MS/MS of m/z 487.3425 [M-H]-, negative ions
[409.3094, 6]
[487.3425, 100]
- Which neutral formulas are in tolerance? C28H50F2O2S (-0.4 ppm), C30H48O5 (-0.8 ppm), C23H45FN6O4 (+2.3 ppm), C31H44N4O (-3.6 ppm); 26 CHNOPSFCl formulas within 5 ppm
- Molecular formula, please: C30H48O5
- Formula, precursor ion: C30H47O5-
- Chemical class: Lipids and lipid-like molecules > Prenol lipids > Triterpenoids
- Structure, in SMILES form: CC1(C)CCC2(C(=O)O)CCC3(C)C(=CCC4C5(C)CC(O)C(O)C(C)(CO)C5CCC43C)C2C1
- Which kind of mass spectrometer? Orbitrap ID-X
- Collision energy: stepped or merged NCE 20/60/75
